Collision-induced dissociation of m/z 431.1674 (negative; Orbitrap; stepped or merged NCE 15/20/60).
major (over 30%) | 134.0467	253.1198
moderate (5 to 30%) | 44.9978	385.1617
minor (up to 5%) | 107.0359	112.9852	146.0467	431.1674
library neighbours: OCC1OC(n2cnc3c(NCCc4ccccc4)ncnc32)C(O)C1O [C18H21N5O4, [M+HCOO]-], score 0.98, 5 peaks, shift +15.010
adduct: [M+HCOO]-
candidate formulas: C17H32ClFO4S (-0.5 ppm), C18H22N6O4 (-2.7 ppm), C8H23ClF4N10O (+2.9 ppm), C26H26OS (-3.2 ppm), C11H28ClN8O3P (-4.8 ppm); 48 CHNOPSFCl formulas within 5 ppm
formula: C18H22N6O4
fragments: 385.1617 C18H21N6O4-; 134.0467 C5H4N5-
name: APNEA
smiles: Nc1ccc(CCNc2ncnc3c2ncn3C2OC(CO)C(O)C2O)cc1
